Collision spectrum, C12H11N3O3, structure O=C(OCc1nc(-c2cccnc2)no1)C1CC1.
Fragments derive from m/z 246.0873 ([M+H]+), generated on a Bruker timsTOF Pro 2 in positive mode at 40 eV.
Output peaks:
78.034: 3; 79.041: 2; 105.045: 100; 120.056: 4; 121.040: 34; 161.059: 15; 178.061: 7; 246.087: 2
